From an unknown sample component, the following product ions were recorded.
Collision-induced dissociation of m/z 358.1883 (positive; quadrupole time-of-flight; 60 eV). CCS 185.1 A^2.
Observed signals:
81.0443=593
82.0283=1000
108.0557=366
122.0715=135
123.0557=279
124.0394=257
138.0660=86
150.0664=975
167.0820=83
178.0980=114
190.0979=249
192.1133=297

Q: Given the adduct [M+H]+, what is the neutral mass? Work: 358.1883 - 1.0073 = 357.1810 Da.
Against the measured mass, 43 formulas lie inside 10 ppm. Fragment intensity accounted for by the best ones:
C15H24FN5O4 -0.6 ppm, 100%
C16H28N3O4P -2.0 ppm, 100%
C18H23N5O3 +2.6 ppm, 100%
Candidate C18H23N5O3 preferred (+2.6 ppm, RDBE 10); candidates such as C15H24FN5O4 achieve the same coverage only with more heteroatom kinds.
Fragment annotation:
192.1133 C10H14N3O+, loss of C8H10N2O2
150.0664 C7H8N3O+, loss of C11H16N2O2
108.0557 C5H6N3+, loss of C13H18N2O3
82.0283 C4H4NO+, loss of C14H20N4O2
81.0443 C4H5N2+, loss of C14H19N3O3
These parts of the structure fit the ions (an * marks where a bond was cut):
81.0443 *c1ccnc(*)n1
Matched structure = 4-(3,5-dimethyl-1,2-oxazole-4-carbonyl)-2-[2-(pyrrolidin-1-yl)pyrimidin-4-yl]morpholine, C18H23N5O3, Cc1noc(C)c1C(=O)N1CCOC(c2ccnc(N3CCCC3)n2)C1
